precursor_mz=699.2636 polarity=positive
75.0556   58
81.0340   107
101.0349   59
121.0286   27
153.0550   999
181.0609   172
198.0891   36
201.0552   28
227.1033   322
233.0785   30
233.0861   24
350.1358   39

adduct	[2M+H]+
neutral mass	349.1274
formula	C16H19N3O6
smiles	COC(=O)c1cc(CNC(=O)CNC(=O)NCc2ccco2)oc1C
name	methyl 5-{[2-({[(furan-2-yl)methyl]carbamoyl}amino)acetamido]methyl}-2-methylfuran-3-carboxylate
instrument	Bruker timsTOF Pro 2
collision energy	40 eV
ccs	247.2
